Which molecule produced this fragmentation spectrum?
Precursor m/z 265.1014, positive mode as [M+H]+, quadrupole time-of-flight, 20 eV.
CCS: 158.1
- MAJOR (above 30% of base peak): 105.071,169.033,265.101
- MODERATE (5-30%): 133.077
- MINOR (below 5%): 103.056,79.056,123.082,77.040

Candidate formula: C13H16N2O2S
RDBE: 7
Structural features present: benzene ring, imidazole
Which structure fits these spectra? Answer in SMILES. CCc1nccn1S(=O)(=O)c1ccc(C)c(C)c1
